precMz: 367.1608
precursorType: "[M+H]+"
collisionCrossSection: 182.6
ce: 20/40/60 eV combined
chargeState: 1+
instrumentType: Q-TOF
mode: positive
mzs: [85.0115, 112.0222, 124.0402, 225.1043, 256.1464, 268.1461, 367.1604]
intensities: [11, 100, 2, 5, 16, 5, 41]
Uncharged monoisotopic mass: 366.1526. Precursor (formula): C17H24FN4O2S+. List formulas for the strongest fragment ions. 268.1461 C13H19FN3O2+; 256.1464 C12H19FN3O2+; 225.1043 C11H14FN2O2+. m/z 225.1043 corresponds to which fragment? C11H14FN2O2+. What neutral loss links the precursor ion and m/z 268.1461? C4H5NS. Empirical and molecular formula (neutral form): C17H23FN4O2S. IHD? 8. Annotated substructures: amide, tertiary amine, pyrrolidine, thiazole. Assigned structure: Cc1ncsc1CN1CC(F)CC1CN(C)C(=O)c1c(C)noc1C.
